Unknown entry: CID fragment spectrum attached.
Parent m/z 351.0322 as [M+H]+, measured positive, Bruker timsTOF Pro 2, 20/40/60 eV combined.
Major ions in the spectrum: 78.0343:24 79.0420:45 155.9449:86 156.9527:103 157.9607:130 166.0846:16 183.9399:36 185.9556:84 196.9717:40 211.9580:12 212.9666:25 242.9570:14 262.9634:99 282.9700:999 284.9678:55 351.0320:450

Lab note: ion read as [M+H]+, so M = 351.0322 - 1.0073 = 350.0249 Da.
Allowing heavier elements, C13H14BrF3N2O fits at +2.2 ppm (RDBE 6).
Major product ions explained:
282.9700 C8H7BrF3N2O+, loss of C5H8
262.9634 C8H6BrF2N2O+, loss of C5H9F
185.9556 C6H5BrNO+, loss of C7H10F3N
156.9527 C5H4BrN+, loss of C8H11F3NO
79.0420 C5H5N+, loss of C8H10BrF3NO
Hence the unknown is CC(C1CC1)N(CC(F)(F)F)C(=O)c1cncc(Br)c1, corresponding to C13H14BrF3N2O.
Be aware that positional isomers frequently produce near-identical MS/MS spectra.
